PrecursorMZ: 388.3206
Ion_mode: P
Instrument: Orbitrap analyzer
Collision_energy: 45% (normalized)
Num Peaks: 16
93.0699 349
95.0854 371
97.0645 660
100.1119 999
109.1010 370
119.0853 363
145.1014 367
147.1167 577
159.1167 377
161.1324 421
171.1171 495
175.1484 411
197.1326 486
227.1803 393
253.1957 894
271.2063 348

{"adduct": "[M+H]+", "formula": "C25H41NO2", "smiles": "CCN(CC)CCOC1CCC2(C)C(=CCC3C4CCC(=O)C4(C)CCC32)C1"}
